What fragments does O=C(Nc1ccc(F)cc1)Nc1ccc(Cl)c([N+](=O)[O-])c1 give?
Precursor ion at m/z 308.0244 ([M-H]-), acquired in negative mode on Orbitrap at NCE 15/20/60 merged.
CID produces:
HIGH (> 30 %): 170.9965 [C6H4ClN2O2-] | MID (5–30 %): 45.9930 [NO2-] | LOW (≤ 5 %): 110.0405 [C6H5FN-], 140.9983, 308.0237 [C13H8ClFN3O3-]
